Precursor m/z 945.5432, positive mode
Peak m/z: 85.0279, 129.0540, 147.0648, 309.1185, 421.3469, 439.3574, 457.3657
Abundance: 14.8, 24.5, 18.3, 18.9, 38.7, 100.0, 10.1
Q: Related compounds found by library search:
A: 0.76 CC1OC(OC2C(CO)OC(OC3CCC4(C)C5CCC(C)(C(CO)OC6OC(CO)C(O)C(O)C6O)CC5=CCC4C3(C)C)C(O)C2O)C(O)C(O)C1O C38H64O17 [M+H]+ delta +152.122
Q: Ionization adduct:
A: [M+H]+
Q: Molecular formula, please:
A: C48H80O18
Q: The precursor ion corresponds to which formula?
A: C48H81O18+
Q: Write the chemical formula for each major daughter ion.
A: 457.3657 C30H49O3+, 439.3574 C30H47O2+, 421.3469 C30H45O+, 147.0648 C6H11O4+, 85.0279 C4H5O2+
Q: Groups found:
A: alcohol, glycoside
Q: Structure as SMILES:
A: CC1OC(OC2C(COC3OC(CO)C(O)C(O)C3O)OC(OC3CCC4(C)C(CCC5(C)C4CC=C4C6CC(C)(C)CCC6(CO)C(O)CC45C)C3(C)CO)C(O)C2O)C(O)C(O)C1O
Q: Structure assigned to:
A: Nepasaikosaponin k
Q: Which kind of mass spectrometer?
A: Orbitrap ID-X
Q: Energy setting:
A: NCE 20%
